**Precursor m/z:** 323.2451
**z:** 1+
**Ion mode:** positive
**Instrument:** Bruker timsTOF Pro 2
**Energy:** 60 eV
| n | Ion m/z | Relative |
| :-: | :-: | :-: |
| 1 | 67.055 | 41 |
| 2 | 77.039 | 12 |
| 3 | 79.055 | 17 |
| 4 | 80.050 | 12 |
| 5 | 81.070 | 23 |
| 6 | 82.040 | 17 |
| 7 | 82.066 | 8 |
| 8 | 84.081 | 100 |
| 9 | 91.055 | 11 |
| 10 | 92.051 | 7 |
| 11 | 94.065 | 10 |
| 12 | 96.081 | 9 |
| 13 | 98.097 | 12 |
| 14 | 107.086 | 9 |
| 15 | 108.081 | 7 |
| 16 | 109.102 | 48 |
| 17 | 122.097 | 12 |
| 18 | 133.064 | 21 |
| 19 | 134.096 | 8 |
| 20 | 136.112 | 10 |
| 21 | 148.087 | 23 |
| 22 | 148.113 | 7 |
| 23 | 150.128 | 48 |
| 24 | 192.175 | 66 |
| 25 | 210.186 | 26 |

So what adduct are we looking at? [M+H]+. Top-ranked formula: C17H30N4O2. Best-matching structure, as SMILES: COCc1n[nH]c(C2CCCCN2CC2(O)CCC(C)CC2)n1.
